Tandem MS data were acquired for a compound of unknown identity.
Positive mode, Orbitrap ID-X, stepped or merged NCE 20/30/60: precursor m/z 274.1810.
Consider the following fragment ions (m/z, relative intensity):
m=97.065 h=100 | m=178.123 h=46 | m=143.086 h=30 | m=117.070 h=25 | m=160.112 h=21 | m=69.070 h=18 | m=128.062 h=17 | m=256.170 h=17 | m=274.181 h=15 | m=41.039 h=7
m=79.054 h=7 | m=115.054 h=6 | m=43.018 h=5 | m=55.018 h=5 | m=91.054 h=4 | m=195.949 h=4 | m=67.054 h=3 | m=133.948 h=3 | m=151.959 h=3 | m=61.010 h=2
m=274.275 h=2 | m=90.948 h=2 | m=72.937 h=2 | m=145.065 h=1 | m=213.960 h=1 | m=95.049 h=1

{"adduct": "[M+H]+", "formula": "C17H23NO2", "smiles": "CC1(C)CC1C(=O)NCC1CCC(c2ccccc2)O1"}
